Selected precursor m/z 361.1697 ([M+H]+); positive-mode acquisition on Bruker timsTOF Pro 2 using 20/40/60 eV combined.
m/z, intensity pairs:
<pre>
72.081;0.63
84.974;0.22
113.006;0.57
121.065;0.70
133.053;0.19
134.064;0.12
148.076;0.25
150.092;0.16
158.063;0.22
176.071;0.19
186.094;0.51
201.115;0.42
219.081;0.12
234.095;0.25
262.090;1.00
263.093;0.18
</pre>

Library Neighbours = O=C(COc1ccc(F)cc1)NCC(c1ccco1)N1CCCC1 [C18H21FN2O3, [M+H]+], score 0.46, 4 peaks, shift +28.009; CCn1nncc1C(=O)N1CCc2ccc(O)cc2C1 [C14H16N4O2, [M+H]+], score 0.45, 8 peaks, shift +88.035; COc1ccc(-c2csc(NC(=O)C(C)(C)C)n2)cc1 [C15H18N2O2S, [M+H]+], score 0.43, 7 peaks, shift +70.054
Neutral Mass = 360.1620
Candidate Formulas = C16H18F2N8 (+0.5 ppm), C18H24N4O2S (+1.2 ppm), C12H26F2N4O4S (-5.2 ppm), C18H29FO2S2 (+8.7 ppm); 74 CHNOPSFCl formulas within 10 ppm
Formula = C18H24N4O2S
Precursor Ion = C18H25N4O2S+
Fragments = 176.071 C10H10NO2+; 150.092 C9H12NO+; 148.076 C9H10NO+; 121.065 C8H9O+; 72.081 C4H10N+
Smiles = CCc1nnsc1C(=O)NCC(c1ccc(OC)cc1)N1CCCC1
Name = 4-ethyl-N-[2-(4-methoxyphenyl)-2-(pyrrolidin-1-yl)ethyl]-1,2,3-thiadiazole-5-carboxamide
